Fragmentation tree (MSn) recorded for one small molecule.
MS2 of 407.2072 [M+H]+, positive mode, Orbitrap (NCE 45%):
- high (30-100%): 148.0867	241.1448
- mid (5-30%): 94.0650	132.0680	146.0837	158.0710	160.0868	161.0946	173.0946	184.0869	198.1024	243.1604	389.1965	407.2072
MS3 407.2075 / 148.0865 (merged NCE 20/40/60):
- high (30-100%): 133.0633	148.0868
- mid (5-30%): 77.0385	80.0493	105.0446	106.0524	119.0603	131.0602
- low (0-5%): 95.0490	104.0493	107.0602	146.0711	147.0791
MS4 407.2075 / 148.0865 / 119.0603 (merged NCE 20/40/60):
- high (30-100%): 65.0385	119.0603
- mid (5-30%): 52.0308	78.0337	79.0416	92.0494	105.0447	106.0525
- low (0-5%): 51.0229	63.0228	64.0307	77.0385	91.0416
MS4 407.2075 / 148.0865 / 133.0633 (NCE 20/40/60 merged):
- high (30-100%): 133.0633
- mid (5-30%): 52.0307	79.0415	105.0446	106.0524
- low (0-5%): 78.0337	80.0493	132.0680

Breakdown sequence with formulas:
C23H27N4O3+, minus C15H17NO3 gives C8H10N3+, minus CH3N gives C7H7N2+
C23H27N4O3+, minus C15H17NO3 gives C8H10N3+, minus CH3 gives C7H7N3+
Q: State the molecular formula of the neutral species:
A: C23H26N4O3
Q: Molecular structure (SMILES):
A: COc1ccccc1OCC(=O)N1CC2CN(c3nc4ccccc4n3C)CC2C1
Q: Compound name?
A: 2-(2-methoxyphenoxy)-1-[5-(1-methyl-1H-1,3-benzodiazol-2-yl)-octahydropyrrolo[3,4-c]pyrrol-2-yl]ethan-1-one
